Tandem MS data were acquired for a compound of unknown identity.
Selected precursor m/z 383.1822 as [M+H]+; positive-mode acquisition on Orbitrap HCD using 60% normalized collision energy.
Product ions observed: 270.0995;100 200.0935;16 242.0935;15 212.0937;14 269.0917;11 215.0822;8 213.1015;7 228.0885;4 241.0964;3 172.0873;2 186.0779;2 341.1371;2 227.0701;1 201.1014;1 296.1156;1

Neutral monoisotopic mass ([M+H]+): 383.1822 - 1.0073 = 382.1749 Da
Even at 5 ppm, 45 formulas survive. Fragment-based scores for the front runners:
C17H24F2N6S -0.5 ppm, 92%
C19H22N6O3 -1.1 ppm, 100%
C14H23ClN10O +1.2 ppm, 90%
Flag: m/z 241.0964 has no C17H24F2N6S-derived formula; C19H22N6O3 gives C14H13N2O2+.
Assigned: C19H22N6O3; ppm error -1.1; rings + double bonds 12.
Sub-formulas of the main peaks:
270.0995 C13H12N5O2+, loss of C6H11NO
242.0935 C13H12N3O2+, loss of C6H11N3O
241.0964 C14H13N2O2+, loss of C5H10N4O
213.1015 C13H13N2O+, loss of C6H10N4O2
200.0935 C10H10N5+, loss of C9H13NO3
Can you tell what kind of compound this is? Benzenoids / Phenol ethers
Note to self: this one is CC(Oc1ccc2c(c1)OCCn1cc(-c3ncnn3C(C)C)nc1-2)C(N)=O, C19H22N6O3.
